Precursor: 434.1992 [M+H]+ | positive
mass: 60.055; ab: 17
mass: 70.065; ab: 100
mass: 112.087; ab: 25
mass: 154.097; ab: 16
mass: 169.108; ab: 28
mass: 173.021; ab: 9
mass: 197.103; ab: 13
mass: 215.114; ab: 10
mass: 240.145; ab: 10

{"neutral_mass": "433.1921", "formula": "C15H27N7O8", "class": "Carboxylic acids and derivatives / Amino acids, peptides, and analogues", "smiles": "O=C(O)CC(NC(=O)CNC(=O)C(N)CCCN=C(N)N)C(=O)NC(CO)C(=O)O", "name": "Arg-gly-asp-ser", "instrument": "Orbitrap ID-X", "collision_energy": "45% (normalized)"}
